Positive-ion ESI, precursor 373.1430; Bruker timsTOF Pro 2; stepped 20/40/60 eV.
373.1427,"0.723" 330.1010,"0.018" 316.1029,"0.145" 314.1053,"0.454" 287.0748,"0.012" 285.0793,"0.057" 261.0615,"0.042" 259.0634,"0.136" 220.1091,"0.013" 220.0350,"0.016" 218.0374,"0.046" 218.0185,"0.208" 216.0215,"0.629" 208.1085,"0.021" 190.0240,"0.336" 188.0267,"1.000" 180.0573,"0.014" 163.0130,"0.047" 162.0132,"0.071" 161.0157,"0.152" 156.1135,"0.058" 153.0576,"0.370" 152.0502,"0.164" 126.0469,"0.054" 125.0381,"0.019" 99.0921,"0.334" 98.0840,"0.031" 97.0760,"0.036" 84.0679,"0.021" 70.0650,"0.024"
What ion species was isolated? [M+H]+
What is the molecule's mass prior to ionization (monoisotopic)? 372.1353
So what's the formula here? C19H21ClN4O2
What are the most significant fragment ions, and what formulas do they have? 314.1053 C17H17ClN3O+, 216.0215 C12H7ClNO+, 188.0267 C11H7ClN+, 153.0576 C11H7N+, 99.0921 C5H11N2+
List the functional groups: amide, tertiary amine, benzene ring, pyridine, piperazine, aryl chloride
Give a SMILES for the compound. CNC(=O)CN1CCN(C(=O)c2cncc(-c3ccc(Cl)cc3)c2)CC1
